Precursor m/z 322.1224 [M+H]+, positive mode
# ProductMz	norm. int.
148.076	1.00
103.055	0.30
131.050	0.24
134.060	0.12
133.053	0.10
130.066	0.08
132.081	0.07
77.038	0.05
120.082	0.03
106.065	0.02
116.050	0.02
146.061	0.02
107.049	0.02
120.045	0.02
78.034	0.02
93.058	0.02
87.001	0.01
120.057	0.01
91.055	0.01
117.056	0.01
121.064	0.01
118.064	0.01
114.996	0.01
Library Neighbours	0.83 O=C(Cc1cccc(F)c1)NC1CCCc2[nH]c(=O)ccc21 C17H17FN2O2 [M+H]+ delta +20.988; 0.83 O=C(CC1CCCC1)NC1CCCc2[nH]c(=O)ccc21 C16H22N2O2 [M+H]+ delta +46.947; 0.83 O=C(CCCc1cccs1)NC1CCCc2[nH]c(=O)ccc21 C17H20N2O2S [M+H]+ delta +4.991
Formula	C15H19N3O3S
Fragments	148.076 C9H10NO+; 134.060 C8H8NO+; 133.053 C8H7NO+; 131.050 C9H7O+; 103.055 C8H7+
Diagnostic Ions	77.038 = phenyl
Rdbe	8
Smiles	CC(C)n1cnc(S(=O)(=O)N2CCCc3cccc(O)c32)c1
Instrument	Bruker timsTOF Pro 2
Collision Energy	60 eV
Ccs	173.3
